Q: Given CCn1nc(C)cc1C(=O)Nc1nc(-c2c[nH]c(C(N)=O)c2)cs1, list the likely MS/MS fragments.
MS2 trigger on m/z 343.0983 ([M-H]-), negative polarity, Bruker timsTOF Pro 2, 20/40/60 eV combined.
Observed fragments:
s, >30%: 343.098 [C15H15N6O2S-], 326.072 [C15H12N5O2S-], 177.078, 215.987 [C9H2N3O2S-], 187.992 [C8H2N3OS-]. m, 5-30%: 300.093 [C14H14N5OS-], 149.047, 81.046 [C4H5N2-], 190.008 [C8H4N3OS-], 299.060 [C14H11N4O2S-]. w, <5%: 161.989, 89.015 [C5HN2-], 122.006, 157.028, 161.004.
Collision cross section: 190.0
